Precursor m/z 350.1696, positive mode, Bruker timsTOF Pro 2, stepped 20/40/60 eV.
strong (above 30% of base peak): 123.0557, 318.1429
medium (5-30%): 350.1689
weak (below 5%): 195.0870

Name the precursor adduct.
[M+H]+
What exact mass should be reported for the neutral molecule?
349.1613
Identify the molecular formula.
C15H22F3N3O3
Loss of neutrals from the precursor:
CH4O (methanol) to 318.1429
Does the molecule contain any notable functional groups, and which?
amide; methoxy; morpholine; pyrazole; trifluoromethyl
Best-matching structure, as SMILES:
COCc1nn(C)cc1C(=O)N1CC(C)(C)OC(C)(C(F)(F)F)C1
So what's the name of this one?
4-[3-(methoxymethyl)-1-methyl-1H-pyrazole-4-carbonyl]-2,2,6-trimethyl-6-(trifluoromethyl)morpholine
